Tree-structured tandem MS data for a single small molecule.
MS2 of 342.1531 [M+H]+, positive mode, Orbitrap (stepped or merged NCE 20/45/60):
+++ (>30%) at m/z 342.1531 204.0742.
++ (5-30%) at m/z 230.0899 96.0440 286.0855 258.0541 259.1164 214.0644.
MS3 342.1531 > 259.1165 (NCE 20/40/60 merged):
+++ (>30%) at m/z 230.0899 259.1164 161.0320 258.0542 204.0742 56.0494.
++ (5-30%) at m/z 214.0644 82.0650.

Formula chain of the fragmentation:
C15H19F3N5O+ -(C4H5NO)-> C11H14F3N4+
Q: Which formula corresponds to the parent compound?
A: C15H18F3N5O
Q: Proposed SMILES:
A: Cc1cc(CN2CCN(c3cc(C(F)(F)F)nc(C)n3)CC2)on1
